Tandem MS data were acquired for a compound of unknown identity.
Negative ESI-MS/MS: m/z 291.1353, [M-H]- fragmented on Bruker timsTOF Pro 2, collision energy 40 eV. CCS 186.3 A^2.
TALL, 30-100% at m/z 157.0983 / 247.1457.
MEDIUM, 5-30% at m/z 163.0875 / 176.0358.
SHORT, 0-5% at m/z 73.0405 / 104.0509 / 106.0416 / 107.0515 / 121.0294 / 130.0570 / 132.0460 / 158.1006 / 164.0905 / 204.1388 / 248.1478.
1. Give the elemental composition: C15H20N2O4
2. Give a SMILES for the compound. CN(C(=O)NCc1ccc(C(=O)O)cc1)C1CCOCC1
